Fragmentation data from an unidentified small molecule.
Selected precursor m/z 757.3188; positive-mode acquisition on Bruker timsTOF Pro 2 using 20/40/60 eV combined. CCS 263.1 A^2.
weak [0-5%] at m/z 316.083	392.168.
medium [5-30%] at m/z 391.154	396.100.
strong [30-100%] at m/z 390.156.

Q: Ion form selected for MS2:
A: [2M+Na]+
Q: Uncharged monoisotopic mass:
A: 367.1644
Q: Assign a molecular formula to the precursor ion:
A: C38H42N10NaO6+
Q: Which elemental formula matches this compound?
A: C19H21N5O3
Q: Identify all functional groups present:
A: amide, benzene ring, imidazole, pyrimidine
Q: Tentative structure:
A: N(C(=O)CCn1cnc2c1c(=O)n(C)c(=O)n2C)C1CCc2ccccc21
